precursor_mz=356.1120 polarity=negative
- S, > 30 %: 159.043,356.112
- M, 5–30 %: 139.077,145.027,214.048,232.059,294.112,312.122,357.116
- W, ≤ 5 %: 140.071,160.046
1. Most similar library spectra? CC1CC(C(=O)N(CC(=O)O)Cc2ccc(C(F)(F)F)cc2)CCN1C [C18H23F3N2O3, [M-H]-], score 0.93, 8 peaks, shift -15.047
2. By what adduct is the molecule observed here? [M-H]-
3. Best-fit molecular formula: C17H18F3NO4
4. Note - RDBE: 8
5. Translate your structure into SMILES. C(F)(F)(F)c1ccc(CN(CC(=O)O)C(=O)C2CC3CCC2O3)cc1
6. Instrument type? Bruker timsTOF Pro 2
7. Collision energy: stepped 20/40/60 eV
8. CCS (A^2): 183.7
